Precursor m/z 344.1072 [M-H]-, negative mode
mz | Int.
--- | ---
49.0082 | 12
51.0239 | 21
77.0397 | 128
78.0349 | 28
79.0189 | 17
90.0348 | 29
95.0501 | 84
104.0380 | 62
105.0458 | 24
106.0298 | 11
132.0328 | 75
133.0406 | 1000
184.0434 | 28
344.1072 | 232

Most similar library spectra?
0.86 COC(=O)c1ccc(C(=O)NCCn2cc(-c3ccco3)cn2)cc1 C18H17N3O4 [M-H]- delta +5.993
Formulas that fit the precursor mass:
C17H19N3O3S (-0.7 ppm), C13H23F3NO2PS (+1.6 ppm), C11H25Cl2N5OS (-3.5 ppm); 36 CHNOPSFCl formulas within 5 ppm
What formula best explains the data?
C17H19N3O3S
What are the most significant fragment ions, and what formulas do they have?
133.0406 C7H5N2O-; 132.0328 C7H4N2O-; 104.0380 C6H4N2-
Structure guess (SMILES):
Cc1ccc(S(=O)(=O)NCCn2cc(-c3ccco3)cn2)cc1C
Which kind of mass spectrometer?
Orbitrap ID-X, MSn scans merged into one pseudo-MS2
CE:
stepped or merged NCE 20/30/40/60
